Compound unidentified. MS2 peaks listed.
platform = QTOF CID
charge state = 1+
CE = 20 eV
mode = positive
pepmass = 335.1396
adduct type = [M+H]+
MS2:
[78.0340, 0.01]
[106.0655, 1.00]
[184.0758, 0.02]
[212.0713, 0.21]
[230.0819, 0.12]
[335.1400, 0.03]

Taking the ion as [M+H]+, the neutral mass is 335.1396 - 1.0073 = 334.1323 Da.
With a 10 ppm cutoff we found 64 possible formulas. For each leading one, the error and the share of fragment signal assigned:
C13H18N8OS -0.3 ppm, 100%
C17H19FN2O4 -1.7 ppm, 100%
C20H18N2O3 +1.7 ppm, 100%
C10H16F2N8O3 +2.9 ppm, 100%
C12H22N4O5S +3.7 ppm, 100%
Equal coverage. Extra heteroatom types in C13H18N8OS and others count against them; C20H18N2O3 stands (+1.7 ppm, RDBE 13).
Fragment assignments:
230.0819 C13H12NO3+, loss of C7H7N
212.0713 C13H10NO2+, loss of C7H9NO
106.0655 C7H8N+, loss of C13H11NO3
Portions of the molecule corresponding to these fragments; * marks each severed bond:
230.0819 *OC(=O)c1nc(-c2ccccc2)oc1C1CC1
212.0713 *C(=O)c1nc(-c2ccccc2)oc1C1CC1
106.0655 *C(C)c1ccccn1
Note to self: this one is CC(OC(=O)c1nc(-c2ccccc2)oc1C1CC1)c1ccccn1, C20H18N2O3.
